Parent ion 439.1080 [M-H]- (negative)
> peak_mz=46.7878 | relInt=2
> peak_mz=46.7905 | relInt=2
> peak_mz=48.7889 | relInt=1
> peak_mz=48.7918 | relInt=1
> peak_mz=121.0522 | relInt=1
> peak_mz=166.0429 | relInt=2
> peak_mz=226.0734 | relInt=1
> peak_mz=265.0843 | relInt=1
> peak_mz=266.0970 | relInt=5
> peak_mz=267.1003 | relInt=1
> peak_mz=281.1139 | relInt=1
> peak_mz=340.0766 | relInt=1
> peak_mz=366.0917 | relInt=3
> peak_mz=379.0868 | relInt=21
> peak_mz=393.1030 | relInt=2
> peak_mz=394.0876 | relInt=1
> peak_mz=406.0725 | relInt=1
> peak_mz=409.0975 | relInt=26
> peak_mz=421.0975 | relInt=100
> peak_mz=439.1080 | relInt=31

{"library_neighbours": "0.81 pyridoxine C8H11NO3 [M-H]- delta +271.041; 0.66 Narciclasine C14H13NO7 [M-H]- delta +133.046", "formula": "C21H18ClFN6O2", "fragments": "421.0975 C21H15ClFN6O-, 409.0975 C20H15ClFN6O-, 379.0868 C19H13ClFN6-", "smiles": "Cn1nccc1Nc1nccc(-c2ccn(C(CO)c3ccc(Cl)c(F)c3)c(=O)c2)n1", "name": "Ravoxertinib", "instrument": "Orbitrap ID-X", "collision_energy": "NCE 30"}
